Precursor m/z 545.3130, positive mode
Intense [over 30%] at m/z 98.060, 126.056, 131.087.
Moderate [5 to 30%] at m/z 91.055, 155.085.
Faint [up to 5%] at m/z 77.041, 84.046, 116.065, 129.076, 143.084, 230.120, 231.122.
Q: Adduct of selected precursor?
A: [2M+H]+
Q: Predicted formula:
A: C16H20N2O2
Q: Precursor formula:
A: C32H41N4O4+
Q: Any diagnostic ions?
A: 91.055 = benzyl/tropylium
Q: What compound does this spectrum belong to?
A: 1-methyl-5-oxo-N-{[(1R,2R)-2-phenylcyclopropyl]methyl}pyrrolidine-3-carboxamide
Q: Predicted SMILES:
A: CN1CC(C(=O)NCC2CC2c2ccccc2)CC1=O
Q: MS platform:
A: Bruker timsTOF Pro 2
Q: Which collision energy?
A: 60 eV
Q: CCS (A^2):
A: 228.9
